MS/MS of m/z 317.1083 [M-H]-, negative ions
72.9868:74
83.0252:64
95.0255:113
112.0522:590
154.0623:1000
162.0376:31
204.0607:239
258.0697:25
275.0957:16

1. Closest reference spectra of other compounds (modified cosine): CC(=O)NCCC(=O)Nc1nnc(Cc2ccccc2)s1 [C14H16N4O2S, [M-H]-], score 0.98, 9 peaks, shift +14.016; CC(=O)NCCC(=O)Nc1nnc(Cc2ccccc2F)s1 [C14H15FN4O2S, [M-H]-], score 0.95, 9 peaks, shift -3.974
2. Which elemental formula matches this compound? C15H18N4O2S
3. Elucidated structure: CC(=O)NCCC(=O)Nc1nnc(Cc2ccc(C)cc2)s1
4. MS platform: Bruker timsTOF Pro 2
5. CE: 40 eV
6. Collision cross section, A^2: 185.8
